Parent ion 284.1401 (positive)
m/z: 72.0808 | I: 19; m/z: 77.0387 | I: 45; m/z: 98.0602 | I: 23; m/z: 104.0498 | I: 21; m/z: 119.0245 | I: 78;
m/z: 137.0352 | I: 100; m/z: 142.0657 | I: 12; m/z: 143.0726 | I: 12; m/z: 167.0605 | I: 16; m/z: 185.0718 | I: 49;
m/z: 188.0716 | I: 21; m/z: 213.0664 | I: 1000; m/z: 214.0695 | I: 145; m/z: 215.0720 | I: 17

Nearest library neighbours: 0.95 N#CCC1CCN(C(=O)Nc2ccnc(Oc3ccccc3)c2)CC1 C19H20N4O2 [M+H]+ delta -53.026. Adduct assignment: [M+H]+. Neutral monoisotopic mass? 283.1321. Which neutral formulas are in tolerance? C16H17N3O2 (+2.6 ppm), C13H21ClF3N (+4.8 ppm), C13H21N3O2S (-9.3 ppm); 20 CHNOPSFCl formulas within 10 ppm. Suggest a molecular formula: C16H17N3O2. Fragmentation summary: 213.0664 C12H9N2O2+; 185.0718 C11H9N2O+; 137.0352 C6H5N2O2+; 119.0245 C6H3N2O+; 77.0387 C6H5+. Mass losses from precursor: C4H9N (pyrrolidine) to 213.0664. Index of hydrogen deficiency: 10. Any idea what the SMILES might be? O=C(Nc1ccnc(Oc2ccccc2)c1)N1CCCC1. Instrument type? Bruker timsTOF Pro 2. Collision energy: 40 eV. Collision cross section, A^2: 170.0.
